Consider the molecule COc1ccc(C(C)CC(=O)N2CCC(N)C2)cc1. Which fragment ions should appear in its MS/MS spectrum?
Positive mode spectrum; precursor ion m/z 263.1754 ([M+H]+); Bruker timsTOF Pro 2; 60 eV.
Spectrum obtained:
70.0652 38 C4H8N+
77.0385 100 C6H5+
79.0544 80 C6H7+
91.0544 52 C7H7+
103.0545 98 C8H7+
105.0702 97 C8H9+
120.0570 37 C8H8O+
135.0815 56 C9H11O+
Collision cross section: 162.8
